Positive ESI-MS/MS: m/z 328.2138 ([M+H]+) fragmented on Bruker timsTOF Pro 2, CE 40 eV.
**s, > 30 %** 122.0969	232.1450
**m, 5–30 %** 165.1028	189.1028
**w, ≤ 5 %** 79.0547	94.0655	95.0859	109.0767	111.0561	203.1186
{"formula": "C18H25N5O", "smiles": "C12CCCC1(c1nnc(C3CC3)o1)CN(CCc1ccnn1C)C2"}
